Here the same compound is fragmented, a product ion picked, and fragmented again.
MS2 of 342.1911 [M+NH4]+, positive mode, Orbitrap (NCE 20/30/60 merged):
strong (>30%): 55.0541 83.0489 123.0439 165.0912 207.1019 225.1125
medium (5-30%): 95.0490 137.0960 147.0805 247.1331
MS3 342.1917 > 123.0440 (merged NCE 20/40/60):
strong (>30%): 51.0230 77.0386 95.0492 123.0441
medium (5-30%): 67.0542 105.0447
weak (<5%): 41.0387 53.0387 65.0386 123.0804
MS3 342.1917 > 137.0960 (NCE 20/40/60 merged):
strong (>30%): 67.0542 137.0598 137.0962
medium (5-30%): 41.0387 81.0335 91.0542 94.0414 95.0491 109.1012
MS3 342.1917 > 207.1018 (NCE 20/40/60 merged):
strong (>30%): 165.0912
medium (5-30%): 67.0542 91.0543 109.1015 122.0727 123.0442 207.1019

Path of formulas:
C17H28NO6+ -(C10H21NO4)-> C7H7O2+
C17H28NO6+ -(C8H15NO5)-> C9H13O+
C17H28NO6+ -(C5H13NO3)-> C12H15O3+
Question: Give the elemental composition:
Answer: C17H24O6
Question: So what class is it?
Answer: Prenol lipids / Monoterpenoids
Question: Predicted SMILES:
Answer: CC=C(C)C(=O)OC1C=C(CO)C(=O)C(OC(C)=O)C1C(C)C
Question: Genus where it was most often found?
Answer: Sphaeranthus
